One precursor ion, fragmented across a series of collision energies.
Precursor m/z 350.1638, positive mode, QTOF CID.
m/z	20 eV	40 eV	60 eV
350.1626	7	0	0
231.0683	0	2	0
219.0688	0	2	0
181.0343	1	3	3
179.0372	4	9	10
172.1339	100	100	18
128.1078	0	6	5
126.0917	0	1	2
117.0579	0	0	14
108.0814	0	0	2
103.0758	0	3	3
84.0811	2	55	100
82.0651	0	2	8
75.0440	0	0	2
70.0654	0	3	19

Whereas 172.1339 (C9H18NO2+) is the most intense fragment under gentle conditions, 84.0811 (C5H10N+) prevails under harsh ones.
In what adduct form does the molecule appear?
[M+H]+
Assign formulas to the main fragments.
172.1339 C9H18NO2+; 84.0811 C5H10N+; 70.0654 C4H8N+
Formula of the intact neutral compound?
C18H24ClN3O2
Compound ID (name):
1-{2-[4-(4-chlorophenyl)-1H-imidazol-2-yl]pyrrolidin-1-yl}-3-ethoxypropan-2-ol
Compound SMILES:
CCOCC(O)CN1CCCC1c1nc(-c2ccc(Cl)cc2)c[nH]1
